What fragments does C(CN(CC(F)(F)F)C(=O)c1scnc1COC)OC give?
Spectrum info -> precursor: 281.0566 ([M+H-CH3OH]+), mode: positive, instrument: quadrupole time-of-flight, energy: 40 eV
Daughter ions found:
strong (>30%): 98.007 126.001
medium (5-30%): 70.996 97.011 112.022 124.022 126.037 126.053 127.047 162.052 167.018 223.017
weak (<5%): 83.014 99.027 112.039 137.020 149.044 166.085 194.024 196.005
CCS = 162.9
